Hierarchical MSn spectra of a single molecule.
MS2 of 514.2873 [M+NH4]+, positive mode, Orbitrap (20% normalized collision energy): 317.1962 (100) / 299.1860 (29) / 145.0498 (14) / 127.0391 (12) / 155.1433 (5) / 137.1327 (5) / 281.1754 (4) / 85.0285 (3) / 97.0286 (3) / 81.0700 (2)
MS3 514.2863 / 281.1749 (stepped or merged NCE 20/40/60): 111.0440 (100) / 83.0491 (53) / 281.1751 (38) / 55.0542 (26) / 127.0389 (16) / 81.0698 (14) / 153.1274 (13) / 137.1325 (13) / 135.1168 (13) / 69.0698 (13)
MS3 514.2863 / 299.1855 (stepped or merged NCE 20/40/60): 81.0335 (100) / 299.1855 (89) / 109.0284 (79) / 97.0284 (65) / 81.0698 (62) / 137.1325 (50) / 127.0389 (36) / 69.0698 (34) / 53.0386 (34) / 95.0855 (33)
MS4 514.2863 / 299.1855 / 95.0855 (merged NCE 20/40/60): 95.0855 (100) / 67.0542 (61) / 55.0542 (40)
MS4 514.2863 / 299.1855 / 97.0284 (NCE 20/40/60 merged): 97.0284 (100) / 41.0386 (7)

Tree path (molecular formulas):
C22H44NO12+, minus C6H19NO8 gives C16H25O4+
C22H44NO12+, minus C6H17NO7 gives C16H27O5+, minus C9H16O5 gives C7H11+
C22H44NO12+, minus C6H17NO7 gives C16H27O5+, minus C11H22O3 gives C5H5O2+
formula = C22H40O12
smiles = CC(C)CCCCCCC(=O)OCC1OC(OC2OC(CO)C(O)C(O)C2O)C(O)C(O)C1O
